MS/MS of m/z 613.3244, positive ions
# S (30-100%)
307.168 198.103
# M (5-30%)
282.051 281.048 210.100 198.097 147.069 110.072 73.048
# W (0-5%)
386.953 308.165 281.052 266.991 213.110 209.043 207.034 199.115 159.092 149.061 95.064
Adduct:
[2M+H]+
What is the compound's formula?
C17H18N6
PRECURSOR_FORMULA:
C34H37N12+
Write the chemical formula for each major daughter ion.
307.168 C17H19N6+, 198.103 C12H12N3+, 110.072 C5H8N3+
Substructures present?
benzene ring; pyrimidine
Translate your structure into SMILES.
CCc1nnc2n1CCN(c1ccnc(-c3ccccc3)n1)C2
MS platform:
Bruker timsTOF Pro 2
Which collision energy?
60 eV
CCS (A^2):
232.3
